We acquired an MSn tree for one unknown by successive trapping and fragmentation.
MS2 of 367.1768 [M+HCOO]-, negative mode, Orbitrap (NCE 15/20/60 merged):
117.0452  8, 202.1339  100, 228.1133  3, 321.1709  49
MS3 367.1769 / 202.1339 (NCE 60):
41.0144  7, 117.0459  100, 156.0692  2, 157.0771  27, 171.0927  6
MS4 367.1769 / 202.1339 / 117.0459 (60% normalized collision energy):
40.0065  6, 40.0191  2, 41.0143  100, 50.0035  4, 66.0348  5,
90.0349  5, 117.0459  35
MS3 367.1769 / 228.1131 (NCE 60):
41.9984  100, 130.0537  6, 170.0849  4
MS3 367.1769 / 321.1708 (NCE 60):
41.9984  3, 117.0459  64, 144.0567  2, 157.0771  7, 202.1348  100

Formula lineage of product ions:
C20H23N4O3-, minus C8H7NO3 gives C12H16N3-, minus C5H11N gives C7H5N2-
C20H23N4O3-, minus C7H9NO2 gives C13H14N3O-
C20H23N4O3-, minus CH2O2 gives C19H21N4O-
1. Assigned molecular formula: C19H22N4O
2. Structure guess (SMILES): CCC(C)C(NC(=O)Nc1ccccc1)c1nc2ccccc2[nH]1
